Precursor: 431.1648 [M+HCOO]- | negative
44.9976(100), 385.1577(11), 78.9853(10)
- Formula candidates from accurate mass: C21H26N2O3S (+0.5 ppm), C14H26N8OS2 (-1.3 ppm), C16H29F3N2OS2 (-1.9 ppm), C23H27ClO3 (+4.5 ppm), C18H25ClF2N4O (-4.9 ppm); 51 CHNOPSFCl formulas within 5 ppm
- What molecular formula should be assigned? C21H26N2O3S
- Report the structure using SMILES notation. S(C)(=O)(=O)N(CC(=O)NC1CCCCC1)c1ccc2c3c(cccc13)CC2
- Instrument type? Orbitrap ID-X
- Collision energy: 15% (normalized)
